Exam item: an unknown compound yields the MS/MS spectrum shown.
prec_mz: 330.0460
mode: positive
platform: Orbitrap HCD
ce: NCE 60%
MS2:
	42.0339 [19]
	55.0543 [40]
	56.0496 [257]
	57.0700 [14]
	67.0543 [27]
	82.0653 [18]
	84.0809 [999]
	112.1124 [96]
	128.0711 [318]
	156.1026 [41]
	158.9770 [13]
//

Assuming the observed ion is [M+H]+, M is 330.0460 - 1.0073 = 329.0387 Da.
Allowing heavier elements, C12H16BrN3O3 fits at +3.7 ppm (RDBE 6).
Interpreting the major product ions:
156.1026 C8H14NO2+, loss of C4H3BrN2O
128.0711 C6H10NO2+, loss of C6H7BrN2O
112.1124 C7H14N+, loss of C5H3BrN2O3
84.0809 C5H10N+, loss of C7H7BrN2O3; tetrahydropyridinium (piperidine type)
56.0496 C3H6N+, loss of C9H11BrN2O3
55.0543 C4H7+, loss of C8H10BrN3O3
Putative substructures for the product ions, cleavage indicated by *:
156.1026 *C1CCCN(C(=O)OCC)C1
84.0809 *C1CCCN(*)C1
Formula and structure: C12H16BrN3O3; CCOC(=O)N1CCCC(Oc2ncc(Br)cn2)C1
